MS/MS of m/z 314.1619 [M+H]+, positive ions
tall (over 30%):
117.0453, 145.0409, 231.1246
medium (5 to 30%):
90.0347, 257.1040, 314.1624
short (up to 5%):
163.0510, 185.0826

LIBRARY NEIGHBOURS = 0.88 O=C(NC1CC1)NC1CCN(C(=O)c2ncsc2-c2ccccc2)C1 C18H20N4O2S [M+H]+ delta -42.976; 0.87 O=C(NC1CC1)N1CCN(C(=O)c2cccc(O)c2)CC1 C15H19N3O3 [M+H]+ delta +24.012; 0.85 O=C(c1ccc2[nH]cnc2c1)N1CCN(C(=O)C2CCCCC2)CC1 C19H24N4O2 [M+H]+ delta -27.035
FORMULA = C16H19N5O2
PRECURSOR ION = C16H20N5O2+
SMILES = O=C(NC1CC1)NC1CCN(C(=O)c2cccc3[nH]cnc23)C1
INSTRUMENT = Bruker timsTOF Pro 2
COLLISION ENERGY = 20/40/60 eV combined
CCS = 175.7
